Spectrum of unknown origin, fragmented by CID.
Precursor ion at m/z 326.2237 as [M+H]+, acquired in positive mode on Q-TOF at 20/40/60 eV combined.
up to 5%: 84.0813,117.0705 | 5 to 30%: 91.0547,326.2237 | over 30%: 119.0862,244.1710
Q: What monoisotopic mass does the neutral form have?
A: 325.2154
Q: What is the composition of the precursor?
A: C20H28N3O+
Q: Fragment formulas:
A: 244.1710 C16H22NO+; 119.0862 C9H11+; 91.0547 C7H7+
Q: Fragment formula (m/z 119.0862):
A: C9H11+
Q: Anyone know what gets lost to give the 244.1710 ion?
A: C4H6N2
Q: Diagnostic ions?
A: 91.0547 = benzyl/tropylium
Q: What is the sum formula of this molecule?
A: C20H27N3O
Q: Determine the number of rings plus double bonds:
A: 9
Q: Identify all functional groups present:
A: amide, benzene ring, pyrrolidine, imidazole
Q: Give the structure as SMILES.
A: Cc1ccc(CCC(=O)N2CCCC2Cn2ccnc2C)c(C)c1
